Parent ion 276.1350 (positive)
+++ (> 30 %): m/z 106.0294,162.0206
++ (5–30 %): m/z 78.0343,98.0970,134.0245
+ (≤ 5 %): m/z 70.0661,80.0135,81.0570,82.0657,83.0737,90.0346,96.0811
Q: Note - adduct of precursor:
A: [M+H]+
Q: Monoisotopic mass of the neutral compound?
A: 275.1270
Q: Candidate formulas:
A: C11H18FN3O4 (-1.5 ppm), C6H19ClFN7O2 (+1.6 ppm), C14H17N3O3 (+2.7 ppm), C12H19F2N3S (+3.4 ppm), C9H17F4N3O2 (+7.4 ppm); 17 CHNOPSFCl formulas within 10 ppm
Q: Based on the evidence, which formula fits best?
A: C14H17N3O3
Q: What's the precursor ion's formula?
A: C14H18N3O3+
Q: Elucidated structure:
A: CN1CCC(NC(=O)c2cccc3oc(=O)[nH]c23)CC1
Q: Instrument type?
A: Bruker timsTOF Pro 2
Q: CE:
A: 60 eV
Q: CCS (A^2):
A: 167.7
